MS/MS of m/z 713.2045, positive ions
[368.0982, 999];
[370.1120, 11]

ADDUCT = [2M+Na]+
NEUTRAL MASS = 345.1089
FORMULA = C18H14F3N3O
PRECURSOR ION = C36H28F6N6NaO2+
INSTRUMENT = Bruker timsTOF Pro 2
COLLISION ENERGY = 20 eV
CCS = 246.2
